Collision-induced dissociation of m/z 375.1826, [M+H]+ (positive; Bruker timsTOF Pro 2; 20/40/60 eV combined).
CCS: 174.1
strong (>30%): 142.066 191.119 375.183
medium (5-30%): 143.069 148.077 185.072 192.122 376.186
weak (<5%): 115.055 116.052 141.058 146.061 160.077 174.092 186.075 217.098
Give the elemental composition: C22H22N4O2. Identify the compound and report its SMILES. O=C(NCc1cccc2cccnc12)N1CC2CC(C1)c1cccc(=O)n1C2.
